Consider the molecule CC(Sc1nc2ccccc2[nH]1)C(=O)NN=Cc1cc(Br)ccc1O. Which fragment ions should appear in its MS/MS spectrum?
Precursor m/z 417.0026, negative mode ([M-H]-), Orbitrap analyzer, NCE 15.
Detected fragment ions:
strong (>30%): 203.0282 [C10H7N2OS-] 212.9666 [C7H6BrN2O-] 184.9606
medium (5-30%): 417.0012 [C17H14BrN4O2S-] 78.9189 [Br-]
weak (<5%): 329.0033
